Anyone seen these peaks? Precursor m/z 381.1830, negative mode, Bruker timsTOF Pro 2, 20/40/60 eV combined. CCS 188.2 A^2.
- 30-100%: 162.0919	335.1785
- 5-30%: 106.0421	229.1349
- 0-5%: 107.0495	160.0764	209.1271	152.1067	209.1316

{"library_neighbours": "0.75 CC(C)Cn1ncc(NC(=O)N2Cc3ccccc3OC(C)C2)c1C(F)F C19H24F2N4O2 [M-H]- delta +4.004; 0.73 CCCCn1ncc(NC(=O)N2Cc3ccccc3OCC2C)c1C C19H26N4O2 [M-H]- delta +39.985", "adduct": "[M+HCOO]-", "formula": "C18H25FN2O3", "neutral_losses": "CH2O2 (formic acid from the adduct) to 335.1785", "smiles": "C(NC(=O)N1Cc2ccccc2OC(C)C1)C1(CF)CCOCC1"}
